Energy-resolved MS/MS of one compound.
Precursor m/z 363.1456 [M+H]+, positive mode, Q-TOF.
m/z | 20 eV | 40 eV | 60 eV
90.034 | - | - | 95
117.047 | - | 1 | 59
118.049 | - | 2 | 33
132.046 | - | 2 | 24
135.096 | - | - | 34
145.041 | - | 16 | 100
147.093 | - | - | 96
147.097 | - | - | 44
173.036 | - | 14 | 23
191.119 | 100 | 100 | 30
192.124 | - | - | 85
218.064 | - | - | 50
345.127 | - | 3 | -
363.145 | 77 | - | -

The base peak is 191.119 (C11H15N2O+) when the collision energy is low and 145.041 (C8H5N2O+) when it is high.
1. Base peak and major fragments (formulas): 191.119 C11H15N2O+; 173.036 C9H5N2O2+; 147.093 C9H11N2+; 145.041 C8H5N2O+; 132.046 C8H6NO+; 117.047 C7H5N2+; 90.034 C6H4N+
2. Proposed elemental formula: C20H18N4O3
3. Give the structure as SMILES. O=C(Nc1cccc(N2CCCCC2=O)c1)c1n[nH]c2ccccc2c1=O
